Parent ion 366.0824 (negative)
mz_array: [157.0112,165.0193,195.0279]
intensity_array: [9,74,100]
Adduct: [M-H]-
Neutral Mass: 367.0890
Formula: C17H18FNO5S
Fragments: 157.0112 C10H5S-
Smiles: C(=O)(NC1(C(=O)OC)CCOC1)c1sc2cccc(F)c2c1COC
Instrument: Bruker timsTOF Pro 2
Collision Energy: 40 eV
Ccs: 182.1
